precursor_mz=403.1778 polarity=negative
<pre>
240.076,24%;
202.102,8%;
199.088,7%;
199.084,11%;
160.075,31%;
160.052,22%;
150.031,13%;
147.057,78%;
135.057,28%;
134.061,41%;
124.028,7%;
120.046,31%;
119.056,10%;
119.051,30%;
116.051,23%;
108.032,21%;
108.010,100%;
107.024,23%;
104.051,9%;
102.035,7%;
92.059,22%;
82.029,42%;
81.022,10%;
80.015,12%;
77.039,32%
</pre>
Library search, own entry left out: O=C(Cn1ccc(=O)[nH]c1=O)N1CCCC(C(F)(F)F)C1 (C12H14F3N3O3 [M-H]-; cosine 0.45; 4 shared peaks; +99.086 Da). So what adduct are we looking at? [M-H]-. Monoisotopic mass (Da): 404.1848. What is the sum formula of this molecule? C23H24N4O3. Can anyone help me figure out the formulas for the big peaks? 147.057 C8H7N2O-; 108.010 C5H2NO2-; 82.029 C4H4NO-. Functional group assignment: amide, lactam, benzene ring. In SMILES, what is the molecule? CC(CNC(=O)c1ccccc1)c1noc(C2CCN(Cc3ccccc3)C2=O)n1. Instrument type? Bruker timsTOF Pro 2. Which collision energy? 60 eV. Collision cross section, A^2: 203.7.
